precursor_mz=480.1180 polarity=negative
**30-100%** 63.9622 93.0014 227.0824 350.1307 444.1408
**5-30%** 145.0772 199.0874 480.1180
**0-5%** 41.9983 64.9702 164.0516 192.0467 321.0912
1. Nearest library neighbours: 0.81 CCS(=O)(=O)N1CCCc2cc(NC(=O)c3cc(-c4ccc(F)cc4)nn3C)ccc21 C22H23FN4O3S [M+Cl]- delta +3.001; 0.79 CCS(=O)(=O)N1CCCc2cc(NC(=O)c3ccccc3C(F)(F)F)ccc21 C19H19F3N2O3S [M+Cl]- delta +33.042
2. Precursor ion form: [M+Cl]-
3. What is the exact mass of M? 445.1472
4. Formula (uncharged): C22H24FN3O4S
5. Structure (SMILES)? CCS(=O)(=O)N1CCCc2cc(NC(=O)C3CC(=O)N(c4ccc(F)cc4)C3)ccc21
6. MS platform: Orbitrap ID-X, MSn scans merged into one pseudo-MS2
7. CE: merged NCE 15/20/40/60
